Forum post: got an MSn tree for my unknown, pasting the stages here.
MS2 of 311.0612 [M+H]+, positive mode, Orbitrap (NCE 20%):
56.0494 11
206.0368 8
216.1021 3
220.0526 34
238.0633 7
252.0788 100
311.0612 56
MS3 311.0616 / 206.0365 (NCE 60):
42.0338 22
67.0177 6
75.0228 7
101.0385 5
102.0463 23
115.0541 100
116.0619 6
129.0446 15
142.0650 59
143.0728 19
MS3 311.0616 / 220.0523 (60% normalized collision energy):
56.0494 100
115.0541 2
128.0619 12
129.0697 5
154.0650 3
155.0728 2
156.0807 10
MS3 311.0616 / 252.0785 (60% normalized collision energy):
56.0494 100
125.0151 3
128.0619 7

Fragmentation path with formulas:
C14H16ClN2O2S+, minus C3H7NOS gives C11H9ClNO+
C14H16ClN2O2S+, minus C2H5NOS gives C12H11ClNO+
C14H16ClN2O2S+, minus CHNS gives C13H15ClNO2+
Top-ranked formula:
C14H15ClN2O2S
Inferred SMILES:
COC(=O)C1=C(C)N(C)C(=S)NC1c1ccccc1Cl
